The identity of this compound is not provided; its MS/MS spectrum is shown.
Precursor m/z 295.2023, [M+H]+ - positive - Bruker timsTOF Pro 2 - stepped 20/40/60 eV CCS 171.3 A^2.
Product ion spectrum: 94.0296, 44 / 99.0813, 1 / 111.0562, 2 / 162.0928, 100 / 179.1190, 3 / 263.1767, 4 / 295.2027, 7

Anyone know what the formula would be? C16H26N2O3. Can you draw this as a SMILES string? COCC(C)(CCO)NC(=O)c1cccn1C1CCCC1.
